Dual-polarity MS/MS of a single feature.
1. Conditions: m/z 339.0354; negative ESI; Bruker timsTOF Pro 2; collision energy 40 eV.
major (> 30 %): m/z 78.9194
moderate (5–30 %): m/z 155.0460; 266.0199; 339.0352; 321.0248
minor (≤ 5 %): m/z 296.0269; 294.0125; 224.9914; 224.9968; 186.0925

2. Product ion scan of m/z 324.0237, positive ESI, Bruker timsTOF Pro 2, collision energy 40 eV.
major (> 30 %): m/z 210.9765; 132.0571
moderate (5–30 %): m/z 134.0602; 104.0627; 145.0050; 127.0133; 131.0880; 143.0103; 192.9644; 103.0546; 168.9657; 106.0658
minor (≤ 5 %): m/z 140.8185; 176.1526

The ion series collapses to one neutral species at 340.0427 from 339.0354 as [M-H]-, 340.0430 from 324.0237 as [M+H-NH3]+.
1. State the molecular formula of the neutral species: C14H17BrN2O3
2. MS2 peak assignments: from the [M-H]- precursor, 321.0248 C14H14BrN2O2-; 296.0269 C13H15BrNO2-; 266.0199 C12H13BrNO-; 155.0460 C6H7N2O3-; 78.9194 Br-
3. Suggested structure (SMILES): CCc1ccc(Br)cc1C(=O)NC1(C(N)=O)CCOC1
